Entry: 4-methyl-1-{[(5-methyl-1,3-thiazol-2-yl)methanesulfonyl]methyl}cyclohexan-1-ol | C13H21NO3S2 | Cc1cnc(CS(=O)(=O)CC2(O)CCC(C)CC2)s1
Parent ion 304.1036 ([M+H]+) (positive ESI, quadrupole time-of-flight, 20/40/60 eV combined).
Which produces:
|Product m/z|I(rel)|
|:-:|:-:|
|113.0298|100|
|178.0000|35|
|112.0220|31|
|286.0937|20|
|109.1016|15|
|67.0542|6|
|221.1235|5|
|115.0256|5|
CCS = 167.9
